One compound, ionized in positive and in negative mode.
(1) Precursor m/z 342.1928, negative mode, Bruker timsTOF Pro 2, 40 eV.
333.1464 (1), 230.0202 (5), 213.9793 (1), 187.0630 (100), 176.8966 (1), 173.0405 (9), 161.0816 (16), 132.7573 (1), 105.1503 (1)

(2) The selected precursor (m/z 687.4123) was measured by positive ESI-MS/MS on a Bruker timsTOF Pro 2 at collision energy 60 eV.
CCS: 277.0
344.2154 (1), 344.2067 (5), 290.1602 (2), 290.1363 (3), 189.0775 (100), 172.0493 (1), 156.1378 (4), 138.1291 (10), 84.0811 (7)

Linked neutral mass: 343.2001 from 342.1928 as [M-H]-; 343.2025 from 687.4123 as [2M+H]+
1. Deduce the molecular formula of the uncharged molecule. C18H25N5O2
2. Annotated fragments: from the [2M+H]+ precursor, 344.2067 C18H26N5O2+; 189.0775 C9H9N4O+; 156.1378 C9H18NO+; 138.1291 C9H16N+; 84.0811 C5H10N+
3. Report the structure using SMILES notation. Cc1nn(C)c2ncc(NC(=O)N3CCC(OC4CCC4)CC3)cc12
